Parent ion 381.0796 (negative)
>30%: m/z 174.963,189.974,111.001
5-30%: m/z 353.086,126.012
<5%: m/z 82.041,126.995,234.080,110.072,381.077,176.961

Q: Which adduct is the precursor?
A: [M-H]-
Q: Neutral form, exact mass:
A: 382.0866
Q: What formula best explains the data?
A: C16H19ClN4O3S
Q: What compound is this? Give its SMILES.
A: CCn1nccc1N1CCCC(NS(=O)(=O)c2ccc(Cl)cc2)C1=O
Q: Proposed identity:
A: 4-chloro-N-[1-(1-ethyl-1H-pyrazol-5-yl)-2-oxopiperidin-3-yl]benzene-1-sulfonamide
Q: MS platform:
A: Bruker timsTOF Pro 2
Q: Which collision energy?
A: 40 eV
Q: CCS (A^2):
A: 184.6
